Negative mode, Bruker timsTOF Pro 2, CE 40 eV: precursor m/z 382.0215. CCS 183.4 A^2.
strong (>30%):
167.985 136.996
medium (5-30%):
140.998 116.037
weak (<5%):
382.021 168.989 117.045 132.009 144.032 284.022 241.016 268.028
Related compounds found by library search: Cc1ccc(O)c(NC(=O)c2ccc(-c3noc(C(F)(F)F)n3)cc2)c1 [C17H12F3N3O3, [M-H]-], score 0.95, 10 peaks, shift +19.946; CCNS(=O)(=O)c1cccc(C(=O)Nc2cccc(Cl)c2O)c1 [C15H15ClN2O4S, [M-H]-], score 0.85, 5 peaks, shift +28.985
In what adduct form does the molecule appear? [M-H]-
Possible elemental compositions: C16H9ClF3N3O3 (+0.8 ppm), C10H14Cl2F3N3O5 (+6.6 ppm), C11H15ClF5N3S2 (-7.4 ppm); 181 CHNOPSFCl formulas within 10 ppm
Proposed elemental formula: C16H9ClF3N3O3
Identify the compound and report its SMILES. O=C(Nc1cccc(Cl)c1O)c1ccc(-c2noc(C(F)(F)F)n2)cc1
